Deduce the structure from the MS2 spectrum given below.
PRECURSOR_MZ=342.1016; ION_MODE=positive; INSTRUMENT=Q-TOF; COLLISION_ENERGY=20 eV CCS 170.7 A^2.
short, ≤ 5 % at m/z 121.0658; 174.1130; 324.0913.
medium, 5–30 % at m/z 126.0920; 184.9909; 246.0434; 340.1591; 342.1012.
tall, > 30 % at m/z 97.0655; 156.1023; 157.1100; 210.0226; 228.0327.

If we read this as [M+H]+, the neutral should be 342.1016 - 1.0073 = 341.0943 Da.
Of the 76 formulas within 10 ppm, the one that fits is C15H19NO6S (+3.0 ppm, RDBE 7).
Assigned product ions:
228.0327 C9H10NO4S+, loss of C6H10O2
210.0226 C9H8NO3S+, loss of C6H12O3
184.9909 C7H5O4S+, loss of C8H15NO2
157.1100 C8H15NO2+, loss of C7H5O4S
156.1023 C8H14NO2+, loss of C7H6O4S
126.0920 C7H12NO+, loss of C8H8O5S
97.0655 C6H9O+, loss of C9H11NO5S
So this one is 2-{1,9-dioxa-4-azaspiro[5.5]undecane-4-sulfonyl}benzoic acid, C15H19NO6S, with SMILES O=C(O)c1ccccc1S(=O)(=O)N1CCOC2(CCOCC2)C1.
